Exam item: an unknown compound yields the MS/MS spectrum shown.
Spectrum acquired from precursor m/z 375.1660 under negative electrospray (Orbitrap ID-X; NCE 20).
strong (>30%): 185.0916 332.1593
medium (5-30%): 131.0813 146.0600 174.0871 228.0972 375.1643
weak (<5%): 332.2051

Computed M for [M-H]-: 375.1660 + 1.0073 = 376.1733
Mass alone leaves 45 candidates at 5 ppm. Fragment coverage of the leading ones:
C11H21FN10O4 +0.4 ppm, 58%
C12H25N8O4P -1.0 ppm, 58%
C13H25ClN8O3 -1.4 ppm, 58%
C16H26F2N4O2S -3.1 ppm, 98%
C18H24N4O5 -3.7 ppm, 98%
Rather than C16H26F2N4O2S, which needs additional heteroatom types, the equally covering C18H24N4O5 is selected (-3.7 ppm, RDBE 9).
Here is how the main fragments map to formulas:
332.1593 C17H22N3O4-, loss of isocyanic acid (CHNO)
228.0972 C9H14N3O4-, loss of C9H9NO
185.0916 C8H13N2O3-, loss of C10H10N2O2
174.0871 C6H12N3O3-, loss of C12H11NO2
131.0813 C5H11N2O2-, loss of C13H12N2O3
Each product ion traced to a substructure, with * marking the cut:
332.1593 *NCCCC(NC(=O)CCn1ccc2cccc(OC)c21)C(=O)O
228.0972 *CCC(=O)NC(CCCNC(N)=O)C(=O)O
185.0916 *CCC(=O)NC(CCCN*)C(=O)O
174.0871 *NC(CCCNC(N)=O)C(=O)O
Final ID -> C(N)(=O)NCCCC(NC(=O)CCn1ccc2cccc(OC)c21)C(=O)O | C18H24N4O5
